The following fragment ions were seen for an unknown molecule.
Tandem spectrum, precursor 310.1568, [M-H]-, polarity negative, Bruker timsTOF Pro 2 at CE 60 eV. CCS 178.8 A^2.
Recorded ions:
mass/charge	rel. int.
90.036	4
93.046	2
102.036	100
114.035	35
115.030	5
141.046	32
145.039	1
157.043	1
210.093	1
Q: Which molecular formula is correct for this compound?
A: C18H21N3O2
Q: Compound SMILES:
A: c1cc(C#N)ccc1C(=O)NCC(=O)N(C1CCCC1)C1CC1
Q: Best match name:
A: 2-[(4-cyanophenyl)formamido]-N-cyclopentyl-N-cyclopropylacetamide
